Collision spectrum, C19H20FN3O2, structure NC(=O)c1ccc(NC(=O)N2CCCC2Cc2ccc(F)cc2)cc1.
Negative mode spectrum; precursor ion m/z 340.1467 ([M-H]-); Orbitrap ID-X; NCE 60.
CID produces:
135.0559=0.93 C7H7N2O-
117.0455=0.14 C7H5N2-
92.0501=1.00 C6H6N-
41.9981=0.07 CNO-
